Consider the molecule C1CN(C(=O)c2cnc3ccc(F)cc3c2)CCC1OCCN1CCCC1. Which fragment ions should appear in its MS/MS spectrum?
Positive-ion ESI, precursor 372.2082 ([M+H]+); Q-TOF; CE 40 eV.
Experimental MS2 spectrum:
98.097 (24), 116.108 (5), 146.041 (13), 174.036 (100), 176.052 (4), 257.110 (8), 372.207 (12)
CCS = 189.6
